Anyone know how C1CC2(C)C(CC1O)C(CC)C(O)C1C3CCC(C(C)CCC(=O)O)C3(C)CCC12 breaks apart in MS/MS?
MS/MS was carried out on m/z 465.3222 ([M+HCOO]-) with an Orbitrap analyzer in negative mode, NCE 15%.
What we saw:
#MZ|abundance
44.998|138
419.318|999
437.328|28
465.323|54
